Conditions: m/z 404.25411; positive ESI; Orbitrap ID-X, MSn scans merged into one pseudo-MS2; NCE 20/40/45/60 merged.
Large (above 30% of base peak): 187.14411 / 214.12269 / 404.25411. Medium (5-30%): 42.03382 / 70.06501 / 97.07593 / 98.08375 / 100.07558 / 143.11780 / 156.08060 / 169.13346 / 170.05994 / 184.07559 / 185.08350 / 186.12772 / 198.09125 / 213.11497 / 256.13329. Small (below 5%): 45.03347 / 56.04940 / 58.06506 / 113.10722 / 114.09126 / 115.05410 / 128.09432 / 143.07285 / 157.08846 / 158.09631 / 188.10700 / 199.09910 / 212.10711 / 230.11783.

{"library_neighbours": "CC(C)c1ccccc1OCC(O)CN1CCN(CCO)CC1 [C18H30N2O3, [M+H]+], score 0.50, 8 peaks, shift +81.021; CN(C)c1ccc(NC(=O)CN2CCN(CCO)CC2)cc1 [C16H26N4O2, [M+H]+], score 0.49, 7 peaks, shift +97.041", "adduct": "[M+H]+", "neutral_mass": "403.2471", "formula": "C22H33N3O4", "rdbe": "8", "groups": "ketone, alcohol, tertiary amine, benzene ring, indole, piperazine", "smiles": "CCn1c(C)c(C(C)=O)c2cc(OCC(O)CN3CCN(CCO)CC3)ccc21"}
